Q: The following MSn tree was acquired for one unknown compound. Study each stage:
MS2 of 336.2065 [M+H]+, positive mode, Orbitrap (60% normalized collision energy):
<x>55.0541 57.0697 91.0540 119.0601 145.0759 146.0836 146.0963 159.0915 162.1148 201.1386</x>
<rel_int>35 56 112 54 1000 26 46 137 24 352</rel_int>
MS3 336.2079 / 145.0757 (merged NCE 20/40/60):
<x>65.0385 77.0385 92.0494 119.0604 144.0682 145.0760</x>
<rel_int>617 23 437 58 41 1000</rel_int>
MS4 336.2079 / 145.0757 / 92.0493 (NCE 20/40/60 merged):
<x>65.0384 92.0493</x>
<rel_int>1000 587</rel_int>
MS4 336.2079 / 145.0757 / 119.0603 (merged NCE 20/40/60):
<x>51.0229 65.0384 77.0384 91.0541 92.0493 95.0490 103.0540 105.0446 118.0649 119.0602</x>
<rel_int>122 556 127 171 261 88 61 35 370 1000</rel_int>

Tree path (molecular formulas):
C21H26N3O+, minus C12H17NO gives C9H9N2+, minus C3H3N gives C6H6N+
C21H26N3O+, minus C12H17NO gives C9H9N2+, minus C2H2 gives C7H7N2+
Formula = C21H25N3O
Smiles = CC(C)Cn1c(C(C)NC(=O)Cc2ccccc2)nc2ccccc21
